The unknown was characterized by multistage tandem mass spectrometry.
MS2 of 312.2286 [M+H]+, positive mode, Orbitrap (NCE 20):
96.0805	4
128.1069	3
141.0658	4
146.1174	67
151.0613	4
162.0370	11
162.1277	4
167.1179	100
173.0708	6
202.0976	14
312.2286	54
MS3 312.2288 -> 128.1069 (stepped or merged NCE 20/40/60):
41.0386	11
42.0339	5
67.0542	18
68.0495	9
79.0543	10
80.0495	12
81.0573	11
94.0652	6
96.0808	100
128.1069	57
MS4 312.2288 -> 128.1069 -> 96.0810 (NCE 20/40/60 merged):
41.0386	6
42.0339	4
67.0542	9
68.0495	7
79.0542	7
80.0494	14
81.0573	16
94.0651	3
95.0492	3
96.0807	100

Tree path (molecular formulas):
C16H30N3O3+ -(C9H16N2O2)-> C7H14NO+ -(CH4O)-> C6H10N+
What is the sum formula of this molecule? C16H29N3O3
Connectivity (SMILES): COCC1(O)CCN(C(=O)NC2CCN(C3CC3)CC2)CC1
